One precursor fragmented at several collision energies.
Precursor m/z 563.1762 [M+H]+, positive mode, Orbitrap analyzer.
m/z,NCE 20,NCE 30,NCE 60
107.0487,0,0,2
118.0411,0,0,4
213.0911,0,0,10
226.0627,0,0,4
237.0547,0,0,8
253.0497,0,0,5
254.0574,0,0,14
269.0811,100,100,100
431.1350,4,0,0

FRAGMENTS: 269.0811 C16H13O4+, 254.0574 C15H10O4+
FORMULA: C27H30O13
CLASS: Isoflavonoid O-glycosides
NP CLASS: Shikimates and Phenylpropanoids / Isoflavonoids
NAME: 4'-Methoxy-7-[6-O-D-apio-beta-D-furanosyl-beta-D-glucopyranosyloxy]isoflavone
SMILES: COc1ccc(-c2coc3cc(OC4OC(COC5OCC(O)(CO)C5O)C(O)C(O)C4O)ccc3c2=O)cc1
